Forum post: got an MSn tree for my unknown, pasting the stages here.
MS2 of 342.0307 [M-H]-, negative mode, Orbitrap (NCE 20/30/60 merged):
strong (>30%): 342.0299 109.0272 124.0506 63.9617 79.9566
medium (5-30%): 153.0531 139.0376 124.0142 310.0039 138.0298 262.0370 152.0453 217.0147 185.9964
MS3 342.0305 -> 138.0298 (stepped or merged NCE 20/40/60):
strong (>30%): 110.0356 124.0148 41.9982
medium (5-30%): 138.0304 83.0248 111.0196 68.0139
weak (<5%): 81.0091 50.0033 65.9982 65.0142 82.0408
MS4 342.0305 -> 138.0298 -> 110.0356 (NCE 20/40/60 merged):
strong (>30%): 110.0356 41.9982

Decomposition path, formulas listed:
C13H13ClN3O4S- -(C8H9ClO2S)-> C5H4N3O2- -(CO)-> C4H4N3O-
1. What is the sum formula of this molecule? C13H14ClN3O4S
2. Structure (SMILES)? COc1ncc(NS(=O)(=O)Cc2cccc(Cl)c2)c(OC)n1
